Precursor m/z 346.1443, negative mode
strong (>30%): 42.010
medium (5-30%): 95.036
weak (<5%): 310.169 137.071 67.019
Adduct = [M+Cl]-
Formula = C17H21N5O
Smiles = O=C(N1CCC(c2nn[nH]n2)C1)C1(c2ccccc2)CCCC1
Instrument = Orbitrap ID-X
Collision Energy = 60% (normalized)
